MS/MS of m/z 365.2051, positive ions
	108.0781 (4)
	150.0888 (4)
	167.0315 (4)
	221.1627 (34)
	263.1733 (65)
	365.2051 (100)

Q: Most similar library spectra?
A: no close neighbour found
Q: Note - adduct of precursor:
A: [M+Na]+
Q: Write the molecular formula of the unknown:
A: C17H30N2O5
Q: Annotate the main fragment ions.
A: 263.1733 C13H24N2NaO2+; 221.1627 C11H22N2NaO+; 167.0315 C6H8NaO4+; 150.0888 C7H13NNaO+; 108.0781 C5H11NNa+
Q: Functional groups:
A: ester, amide, epoxide
Q: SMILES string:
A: CCOC(=O)C1OC1C(=O)NC(CC(C)C)C(=O)NCCC(C)C
Q: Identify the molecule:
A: Aloxistatin
Q: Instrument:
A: Orbitrap ID-X, MSn scans merged into one pseudo-MS2
Q: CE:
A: NCE 20/30/40/60 merged
